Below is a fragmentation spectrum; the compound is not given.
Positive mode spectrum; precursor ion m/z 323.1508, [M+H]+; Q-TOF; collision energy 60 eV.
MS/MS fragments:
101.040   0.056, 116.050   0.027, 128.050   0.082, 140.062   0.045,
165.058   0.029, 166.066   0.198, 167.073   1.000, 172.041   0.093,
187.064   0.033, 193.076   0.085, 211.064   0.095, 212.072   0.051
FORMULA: C18H18N4O2
SMILES: CC(C)(C)n1cc(C=Cc2ccc3cc(C(=O)O)ccc3n2)nn1
